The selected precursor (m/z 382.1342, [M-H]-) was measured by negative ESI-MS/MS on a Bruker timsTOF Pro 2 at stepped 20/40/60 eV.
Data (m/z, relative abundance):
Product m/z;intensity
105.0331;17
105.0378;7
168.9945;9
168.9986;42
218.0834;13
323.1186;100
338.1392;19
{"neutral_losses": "CO2 (carbon dioxide) to 338.1392", "formula": "C18H25NO6S", "smiles": "C1COCCC12CCN(S(=O)(=O)c1cc(CC(=O)O)ccc1OC)CC2"}
